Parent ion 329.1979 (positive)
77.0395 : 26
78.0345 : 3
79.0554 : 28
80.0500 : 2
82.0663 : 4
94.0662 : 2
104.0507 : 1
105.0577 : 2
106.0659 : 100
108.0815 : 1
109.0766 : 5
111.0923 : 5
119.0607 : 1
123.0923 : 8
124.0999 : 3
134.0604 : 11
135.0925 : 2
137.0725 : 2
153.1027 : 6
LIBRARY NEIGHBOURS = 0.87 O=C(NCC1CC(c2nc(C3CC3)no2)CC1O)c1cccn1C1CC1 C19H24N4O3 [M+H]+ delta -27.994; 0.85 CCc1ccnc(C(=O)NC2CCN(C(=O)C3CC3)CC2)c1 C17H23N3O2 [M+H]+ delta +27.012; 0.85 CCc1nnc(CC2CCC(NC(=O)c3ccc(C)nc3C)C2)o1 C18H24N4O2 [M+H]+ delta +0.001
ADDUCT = [M+H]+
CANDIDATE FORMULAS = C9H26FN8O2P (+1.8 ppm), C18H24N4O2 (+2.1 ppm), C16H29N2O3P (-2.9 ppm), C13H30FN2O4P (-6.4 ppm), C15H25F5N2 (-9.6 ppm); 29 CHNOPSFCl formulas within 10 ppm
FORMULA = C18H24N4O2
FRAGMENTS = 153.1027 C8H13N2O+, 134.0604 C8H8NO+, 123.0923 C7H11N2+, 106.0659 C7H8N+, 77.0395 C6H5+
SMILES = c1(C2CC2)[nH]ccc1C(=O)N1CCOCC1c1c(C)nn(C)c1C
NAME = 4-(2-cyclopropyl-1H-pyrrole-3-carbonyl)-3-(1,3,5-trimethyl-1H-pyrazol-4-yl)morpholine
INSTRUMENT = Bruker timsTOF Pro 2
COLLISION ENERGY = 60 eV
CCS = 181.3
